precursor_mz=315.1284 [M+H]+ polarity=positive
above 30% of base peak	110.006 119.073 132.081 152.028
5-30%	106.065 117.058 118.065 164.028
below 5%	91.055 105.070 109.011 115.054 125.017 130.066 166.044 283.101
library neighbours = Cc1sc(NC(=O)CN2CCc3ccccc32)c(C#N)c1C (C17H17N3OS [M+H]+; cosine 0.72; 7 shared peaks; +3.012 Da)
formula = C16H18N4OS
precursor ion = C16H19N4OS+
fragments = 152.028 C6H6N3S+, 132.081 C9H10N+, 119.073 C8H9N+
groups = methoxy; aniline nitrogen; benzene ring; thiophene
smiles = COCCc1ccccc1NCc1nc(-c2cccs2)n[nH]1
instrument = Bruker timsTOF Pro 2
collision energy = 40 eV
ccs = 175.6
